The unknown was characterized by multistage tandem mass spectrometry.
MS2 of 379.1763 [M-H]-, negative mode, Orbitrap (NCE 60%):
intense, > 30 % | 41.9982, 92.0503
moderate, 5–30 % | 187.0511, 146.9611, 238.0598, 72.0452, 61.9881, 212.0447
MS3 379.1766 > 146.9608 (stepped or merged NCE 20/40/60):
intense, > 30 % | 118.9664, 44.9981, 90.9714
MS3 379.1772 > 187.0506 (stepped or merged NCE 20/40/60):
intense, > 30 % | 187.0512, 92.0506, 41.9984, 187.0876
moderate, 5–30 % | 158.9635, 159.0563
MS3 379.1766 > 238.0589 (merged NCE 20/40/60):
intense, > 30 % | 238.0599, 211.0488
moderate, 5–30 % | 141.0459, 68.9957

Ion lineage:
C21H23N4O3- -(C11H16N2O)-> C10H7N2O2-
Q: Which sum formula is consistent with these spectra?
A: C21H24N4O3
Q: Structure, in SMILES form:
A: CCC(=O)N1CCCN(C(=O)c2cccc(NC(=O)c3cccnc3)c2)CC1
